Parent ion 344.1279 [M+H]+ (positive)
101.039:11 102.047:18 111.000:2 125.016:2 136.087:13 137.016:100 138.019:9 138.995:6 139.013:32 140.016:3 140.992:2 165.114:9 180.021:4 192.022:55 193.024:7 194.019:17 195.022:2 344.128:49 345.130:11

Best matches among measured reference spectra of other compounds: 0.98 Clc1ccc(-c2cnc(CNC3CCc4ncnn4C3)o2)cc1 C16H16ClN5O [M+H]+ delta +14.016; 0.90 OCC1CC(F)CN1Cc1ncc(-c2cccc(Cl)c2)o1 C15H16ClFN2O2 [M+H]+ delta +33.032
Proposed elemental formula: C17H18ClN5O
Formula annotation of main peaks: 192.022 C10H7ClNO+; 165.114 C8H13N4+; 136.087 C7H10N3+
Diagnostic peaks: 125.016 = chlorobenzyl
Give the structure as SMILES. Cc1nc2n(n1)CC(NCc1ncc(-c3ccc(Cl)cc3)o1)CC2
Instrument: Bruker timsTOF Pro 2
Which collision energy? stepped 20/40/60 eV
CCS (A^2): 187.4
